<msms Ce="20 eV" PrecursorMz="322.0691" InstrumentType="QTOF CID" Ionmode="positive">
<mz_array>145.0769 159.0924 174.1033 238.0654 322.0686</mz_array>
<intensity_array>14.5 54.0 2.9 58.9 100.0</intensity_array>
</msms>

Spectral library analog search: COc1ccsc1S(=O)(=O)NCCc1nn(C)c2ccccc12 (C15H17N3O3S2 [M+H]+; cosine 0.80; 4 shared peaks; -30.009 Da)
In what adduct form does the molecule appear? [M+H]+
What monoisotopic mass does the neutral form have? 321.0606
Candidate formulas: C14H15N3O2S2 (+3.9 ppm), C12H17FNO4PS (+5.7 ppm), C8H18Cl2FN5OS (+7.8 ppm), C7H18ClFN5O2PS (+8.4 ppm); 77 CHNOPSFCl formulas within 10 ppm
Formula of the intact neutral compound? C14H15N3O2S2
Main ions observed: 238.0654 C10H12N3O2S+; 159.0924 C10H11N2+; 145.0769 C9H9N2+
Molecular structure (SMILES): Cn1nc(CCNS(=O)(=O)c2cccs2)c2ccccc21
